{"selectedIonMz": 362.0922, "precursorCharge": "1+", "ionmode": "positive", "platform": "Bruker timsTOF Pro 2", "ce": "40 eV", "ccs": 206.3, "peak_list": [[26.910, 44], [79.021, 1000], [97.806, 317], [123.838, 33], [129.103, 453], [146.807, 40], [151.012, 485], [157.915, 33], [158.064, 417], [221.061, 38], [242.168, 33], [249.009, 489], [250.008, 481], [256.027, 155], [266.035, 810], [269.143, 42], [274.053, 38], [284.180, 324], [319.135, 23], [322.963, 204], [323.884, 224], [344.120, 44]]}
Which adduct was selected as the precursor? [M+H]+. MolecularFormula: C15H15N5O4S. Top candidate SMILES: O=C(NC1C=CC(CO)C1)c1ccc2c(c1)S(=O)(=O)Nc1ncnn1-2.
